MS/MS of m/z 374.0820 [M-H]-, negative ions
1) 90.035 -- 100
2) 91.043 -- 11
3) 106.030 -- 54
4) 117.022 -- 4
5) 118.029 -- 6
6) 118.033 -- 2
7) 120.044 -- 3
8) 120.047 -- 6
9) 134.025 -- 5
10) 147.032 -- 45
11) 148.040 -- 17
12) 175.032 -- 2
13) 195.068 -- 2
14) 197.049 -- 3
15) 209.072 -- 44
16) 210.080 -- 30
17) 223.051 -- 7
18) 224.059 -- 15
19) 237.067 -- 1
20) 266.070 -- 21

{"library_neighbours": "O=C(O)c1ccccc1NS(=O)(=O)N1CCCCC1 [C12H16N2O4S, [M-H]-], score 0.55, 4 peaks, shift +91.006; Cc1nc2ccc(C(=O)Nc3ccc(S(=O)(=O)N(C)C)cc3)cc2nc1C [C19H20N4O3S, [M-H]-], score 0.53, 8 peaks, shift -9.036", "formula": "C17H17N3O5S", "smiles": "CN(C)S(=O)(=O)c1cccc(NC(=O)c2ccc3c(c2)OCC(=O)N3)c1", "name": "N-[3-(dimethylsulfamoyl)phenyl]-3-oxo-3,4-dihydro-2H-1,4-benzoxazine-7-carboxamide", "instrument": "Bruker timsTOF Pro 2", "collision_energy": "60 eV", "ccs": "191.5"}
